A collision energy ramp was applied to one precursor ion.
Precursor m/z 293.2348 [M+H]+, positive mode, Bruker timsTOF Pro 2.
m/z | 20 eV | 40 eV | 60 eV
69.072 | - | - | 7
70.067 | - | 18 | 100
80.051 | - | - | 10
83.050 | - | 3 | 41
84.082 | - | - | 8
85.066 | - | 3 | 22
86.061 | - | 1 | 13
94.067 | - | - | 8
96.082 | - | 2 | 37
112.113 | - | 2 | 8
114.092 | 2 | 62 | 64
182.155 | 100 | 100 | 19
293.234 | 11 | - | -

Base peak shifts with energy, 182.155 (C11H20NO+) first, then 70.067 (C4H8N+) at the top of the ramp.
- Which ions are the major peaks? 182.155 C11H20NO+, 114.092 C6H12NO+, 96.082 C6H10N+, 85.066 C5H9O+, 83.050 C5H7O+, 80.051 C5H6N+, 70.067 C4H8N+
- Molecular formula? C16H28N4O
- Can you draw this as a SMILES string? CCn1c(C)nnc1CN(CC1CCCO1)C1CCCC1
- Record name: N-[(4-ethyl-5-methyl-4H-1,2,4-triazol-3-yl)methyl]-N-[(oxolan-2-yl)methyl]cyclopentanamine
